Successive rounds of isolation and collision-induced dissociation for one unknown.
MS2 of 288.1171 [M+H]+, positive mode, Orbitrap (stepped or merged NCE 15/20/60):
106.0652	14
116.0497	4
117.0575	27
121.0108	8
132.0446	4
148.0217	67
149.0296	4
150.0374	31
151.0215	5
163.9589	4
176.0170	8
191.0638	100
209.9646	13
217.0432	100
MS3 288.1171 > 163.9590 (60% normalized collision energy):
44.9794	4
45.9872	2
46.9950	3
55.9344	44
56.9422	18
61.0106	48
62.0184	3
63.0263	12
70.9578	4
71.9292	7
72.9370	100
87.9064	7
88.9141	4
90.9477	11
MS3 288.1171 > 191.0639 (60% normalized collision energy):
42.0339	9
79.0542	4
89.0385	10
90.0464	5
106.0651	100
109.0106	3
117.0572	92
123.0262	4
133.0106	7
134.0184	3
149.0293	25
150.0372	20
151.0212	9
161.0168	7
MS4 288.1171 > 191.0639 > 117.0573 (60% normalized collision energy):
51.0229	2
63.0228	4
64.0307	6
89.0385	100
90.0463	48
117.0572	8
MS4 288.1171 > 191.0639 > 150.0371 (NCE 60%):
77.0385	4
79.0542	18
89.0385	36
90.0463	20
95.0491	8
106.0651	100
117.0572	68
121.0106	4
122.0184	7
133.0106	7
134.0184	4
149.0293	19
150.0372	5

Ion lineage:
C15H18N3OS+ -(C5H7NO)-> C10H11N2S+ -(C2H3N)-> C8H8NS+
What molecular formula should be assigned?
C15H17N3OS
Inferred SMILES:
Cc1nc(-c2ccccc2NC(=O)NC2CCC2)cs1
